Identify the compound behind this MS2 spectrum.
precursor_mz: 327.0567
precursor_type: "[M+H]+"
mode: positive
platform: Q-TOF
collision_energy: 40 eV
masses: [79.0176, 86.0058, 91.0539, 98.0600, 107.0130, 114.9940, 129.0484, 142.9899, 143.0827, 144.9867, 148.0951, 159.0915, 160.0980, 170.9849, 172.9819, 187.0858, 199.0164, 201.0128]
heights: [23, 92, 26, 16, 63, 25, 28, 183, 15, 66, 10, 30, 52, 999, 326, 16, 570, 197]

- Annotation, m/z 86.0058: C3H4NS+
- The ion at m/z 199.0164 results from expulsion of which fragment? C5H8N2S
- Candidate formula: C14H15ClN2O3S
- Calculate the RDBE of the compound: 8
- Annotated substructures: amide; phenol; benzene ring; thiazole; aryl chloride
- Which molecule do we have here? 3-chloro-5-ethoxy-4-hydroxy-N-methyl-N-[(1,3-thiazol-2-yl)methyl]benzamide
- Top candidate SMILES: c1(Cl)cc(C(=O)N(C)Cc2nccs2)cc(OCC)c1O
